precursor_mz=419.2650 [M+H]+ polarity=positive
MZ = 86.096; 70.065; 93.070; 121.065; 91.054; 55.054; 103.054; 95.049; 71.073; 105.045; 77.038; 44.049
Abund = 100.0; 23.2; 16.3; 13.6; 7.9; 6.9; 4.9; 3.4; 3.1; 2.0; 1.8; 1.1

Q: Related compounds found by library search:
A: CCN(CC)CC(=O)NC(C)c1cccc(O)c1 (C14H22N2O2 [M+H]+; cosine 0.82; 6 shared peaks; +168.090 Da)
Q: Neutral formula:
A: C22H34N4O4
Q: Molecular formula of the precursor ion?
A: C22H35N4O4+
Q: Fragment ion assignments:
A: 93.070 C7H9+, 86.096 C5H12N+, 70.065 C4H8N+
Q: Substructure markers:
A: 70.065 = pyrrolinium (proline/pyrrolidine immonium)
Q: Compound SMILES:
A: CC=CC=CC=CC(=O)N(C)C(C(=O)NC(C)C(=O)N1CCCC1C(N)=O)C(C)C
Q: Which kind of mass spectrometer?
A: Orbitrap ID-X
Q: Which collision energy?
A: NCE 60
